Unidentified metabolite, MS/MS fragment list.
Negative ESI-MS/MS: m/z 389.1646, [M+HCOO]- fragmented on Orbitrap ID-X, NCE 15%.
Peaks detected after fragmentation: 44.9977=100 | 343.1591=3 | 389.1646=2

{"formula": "C18H24N4OS", "smiles": "CC(C)(C)NC(=O)C1CCN(c2ncnc3sc4c(c23)CCC4)C1"}
